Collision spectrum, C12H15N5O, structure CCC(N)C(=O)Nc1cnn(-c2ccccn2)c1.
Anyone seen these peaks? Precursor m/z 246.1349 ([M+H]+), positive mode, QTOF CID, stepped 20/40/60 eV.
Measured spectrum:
mz = { 78.0340, 105.0452, 107.0608, 134.0722, 161.0828, 187.0616, 201.1143, 229.1086, 246.1354 };
I = { 21, 5, 23, 20, 100, 5, 3, 2, 12 };
Ion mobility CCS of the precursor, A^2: 158.1
